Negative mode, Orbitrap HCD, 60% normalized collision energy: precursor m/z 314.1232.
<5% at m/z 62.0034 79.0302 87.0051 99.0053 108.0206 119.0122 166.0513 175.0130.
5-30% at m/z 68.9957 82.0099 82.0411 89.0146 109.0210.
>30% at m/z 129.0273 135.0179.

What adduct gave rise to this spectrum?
[M-H]-
Mass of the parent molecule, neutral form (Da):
315.1307
Parent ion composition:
C13H15F3N5O-
Determine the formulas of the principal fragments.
135.0179 C4H2F3N2-; 129.0273 C5H3F2N2-; 109.0210 C5H2FN2-; 89.0146 C5HN2-; 68.9957 CF3-
m/z 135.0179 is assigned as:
C4H2F3N2-
Going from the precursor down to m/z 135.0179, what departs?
C9H13N3O
Best-fit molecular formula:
C13H16F3N5O
Unsaturation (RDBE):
7
Predicted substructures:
amide, pyrazole, trifluoromethyl
Suggested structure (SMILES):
n1ccc(NC(=O)Cn2ccc(C(F)(F)F)n2)n1CCCC
